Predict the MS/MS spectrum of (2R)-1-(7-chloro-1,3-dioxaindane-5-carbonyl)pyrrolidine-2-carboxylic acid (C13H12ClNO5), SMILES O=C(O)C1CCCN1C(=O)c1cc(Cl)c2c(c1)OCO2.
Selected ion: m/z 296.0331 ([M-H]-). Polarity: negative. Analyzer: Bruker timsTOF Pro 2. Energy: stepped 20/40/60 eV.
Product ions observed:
> 30 % | 296.0330 [C13H11ClNO5-]	222.0324 [C11H9ClNO2-]	186.0559 [C11H8NO2-]
5–30 % | 252.0432 [C12H11ClNO3-]	250.0287 [C12H9ClNO3-]	216.0666 [C12H10NO3-]	194.0012 [C9H5ClNO2-]	165.9826 [C8H3ClO2-]	154.9906 [C7H4ClO2-]	124.9794 [C6H2ClO-]	89.0023 [C6HO-]
≤ 5 % | 234.0336 [C12H9ClNO2-]	188.0708 [C11H10NO2-]	158.0620 [C10H8NO-]	157.0538 [C10H7NO-]	137.9877 [C7H3ClO-]
